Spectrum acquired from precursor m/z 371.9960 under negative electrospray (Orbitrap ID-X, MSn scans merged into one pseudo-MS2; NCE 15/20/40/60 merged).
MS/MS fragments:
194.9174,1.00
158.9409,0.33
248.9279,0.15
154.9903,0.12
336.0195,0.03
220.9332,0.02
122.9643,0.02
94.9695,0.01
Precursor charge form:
[M+Cl]-
Mass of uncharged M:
337.0272
Which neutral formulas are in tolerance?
C18H3F4N3 (+0.9 ppm), C16H13Cl2NO3 (-1.9 ppm), C7H15Cl2FN5O3P (-2.3 ppm), C9H10Cl2FN7O2 (+2.6 ppm), C17H8ClN3O3 (+3.5 ppm); 50 CHNOPSFCl formulas within 5 ppm
So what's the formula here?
C16H13Cl2NO3
Annotated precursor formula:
C16H13Cl3NO3-
What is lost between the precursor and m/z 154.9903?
C9H9Cl2NO
Substructures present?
ester; amide; benzene ring; aryl chloride
Compound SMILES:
c1c(Cl)cccc1C(=O)OCC(=O)Nc1cc(Cl)ccc1C
What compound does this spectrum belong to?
2-[(5-chloro-2-methylphenyl)amino]-2-oxoethyl 3-chlorobenzoate
